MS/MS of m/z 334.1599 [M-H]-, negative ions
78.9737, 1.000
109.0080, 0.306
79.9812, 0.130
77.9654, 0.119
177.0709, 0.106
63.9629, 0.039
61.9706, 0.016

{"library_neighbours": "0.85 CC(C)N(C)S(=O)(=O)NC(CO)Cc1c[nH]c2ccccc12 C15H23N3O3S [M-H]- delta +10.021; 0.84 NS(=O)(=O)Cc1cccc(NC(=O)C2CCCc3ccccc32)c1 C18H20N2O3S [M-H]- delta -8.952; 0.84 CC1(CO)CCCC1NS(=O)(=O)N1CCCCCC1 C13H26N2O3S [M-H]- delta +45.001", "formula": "C17H25N3O2S", "fragments": "109.0080 CH5N2O2S-; 79.9812 H2NO2S-; 78.9737 HNO2S-", "groups": "sulfonamide, benzene ring, indole", "smiles": "Cc1cccc2[nH]cc(CCNS(=O)(=O)N(C)C(C)C3CC3)c12", "instrument": "Bruker timsTOF Pro 2", "collision_energy": "60 eV", "ccs": "173.2"}
